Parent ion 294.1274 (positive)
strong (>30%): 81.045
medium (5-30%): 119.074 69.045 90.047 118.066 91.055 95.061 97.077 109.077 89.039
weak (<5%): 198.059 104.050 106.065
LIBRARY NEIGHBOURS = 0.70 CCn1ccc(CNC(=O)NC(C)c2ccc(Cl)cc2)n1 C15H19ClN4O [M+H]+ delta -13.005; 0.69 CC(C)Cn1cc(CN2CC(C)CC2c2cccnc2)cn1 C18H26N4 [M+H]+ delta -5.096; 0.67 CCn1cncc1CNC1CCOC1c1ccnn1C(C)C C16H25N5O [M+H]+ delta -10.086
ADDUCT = [M+H]+
CANDIDATE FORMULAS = C8H18F3N3O5 (+0.9 ppm), C14H19N3O2S (+1.1 ppm), C11H17F6NO (-4.5 ppm), C9H19F4N3OS (+5.6 ppm); 28 CHNOPSFCl formulas within 10 ppm
FORMULA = C14H19N3O2S
SMILES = n1(CC)nccc1CNc1ccc(C)c(S(C)(=O)=O)c1
INSTRUMENT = Bruker timsTOF Pro 2
COLLISION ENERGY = 60 eV
CCS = 164.3
